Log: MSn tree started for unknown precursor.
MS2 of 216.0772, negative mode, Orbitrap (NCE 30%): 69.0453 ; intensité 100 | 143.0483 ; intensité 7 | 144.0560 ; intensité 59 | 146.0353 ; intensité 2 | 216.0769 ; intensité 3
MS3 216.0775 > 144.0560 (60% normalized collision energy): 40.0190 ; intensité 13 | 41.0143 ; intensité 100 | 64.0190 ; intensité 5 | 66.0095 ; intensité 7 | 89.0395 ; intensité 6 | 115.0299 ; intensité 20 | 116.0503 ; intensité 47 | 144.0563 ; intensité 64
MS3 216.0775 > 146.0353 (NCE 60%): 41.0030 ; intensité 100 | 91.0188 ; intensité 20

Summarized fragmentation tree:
C11H10N3O2- -(C3H4O2)-> C8H6N3-
ADDUCT	[M-H]-
FORMULA	C11H11N3O2
SMILES	c1cc(-c2nncn2CC)ccc1C(=O)O
